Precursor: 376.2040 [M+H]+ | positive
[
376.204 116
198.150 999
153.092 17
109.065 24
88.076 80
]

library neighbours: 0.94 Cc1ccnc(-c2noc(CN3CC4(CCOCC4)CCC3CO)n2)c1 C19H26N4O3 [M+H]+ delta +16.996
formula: C20H26FN3O3
precursor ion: C20H27FN3O3+
fragments: 198.150 C11H20NO2+; 88.076 C4H10NO+
smiles: c1(-c2ccc(F)c(C)c2)noc(CN2CC3(CCOCC3)CCC2CO)n1
instrument: Bruker timsTOF Pro 2
collision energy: stepped 20/40/60 eV
ccs: 191.7
